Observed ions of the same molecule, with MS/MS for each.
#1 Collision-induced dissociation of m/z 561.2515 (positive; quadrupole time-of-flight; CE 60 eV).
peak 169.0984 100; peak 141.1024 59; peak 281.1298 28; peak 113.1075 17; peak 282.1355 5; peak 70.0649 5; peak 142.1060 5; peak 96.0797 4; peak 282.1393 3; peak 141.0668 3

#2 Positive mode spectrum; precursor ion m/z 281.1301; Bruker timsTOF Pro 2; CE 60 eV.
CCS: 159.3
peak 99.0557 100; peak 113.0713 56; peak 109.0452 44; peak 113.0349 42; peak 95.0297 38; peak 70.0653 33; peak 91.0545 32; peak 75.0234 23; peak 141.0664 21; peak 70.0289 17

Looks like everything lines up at 280.1221 from 561.2515 as [2M+H]+, 280.1228 from 281.1301 as [M+H]+ neutral.
Chemical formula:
C14H17FN2O3
Key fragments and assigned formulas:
from the [2M+H]+ precursor, 281.1298 C14H18FN2O3+; 141.1024 C7H13N2O+; 113.1075 C6H13N2+; 96.0797 C6H10N+; 70.0649 C4H8N+
Give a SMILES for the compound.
CCN1CCN(CCOc2ccccc2F)C(=O)C1=O
